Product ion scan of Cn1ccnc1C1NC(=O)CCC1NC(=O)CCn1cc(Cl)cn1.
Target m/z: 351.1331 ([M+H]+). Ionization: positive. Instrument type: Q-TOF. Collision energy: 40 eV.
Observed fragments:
83.0606	13	C4H7N2+
95.0610	7	C5H7N2+
96.0688	6	C5H8N2+
136.0877	8	C7H10N3+
150.1033	16	C8H12N3+
157.0170	6	C6H6ClN2O+
177.1142	10	C9H13N4+
178.0981	100	C9H12N3O+
204.1131	6	C11H14N3O+
231.1244	7	C12H15N4O+
232.1090	14
249.1346	7	C12H17N4O2+
Collision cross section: 177.6
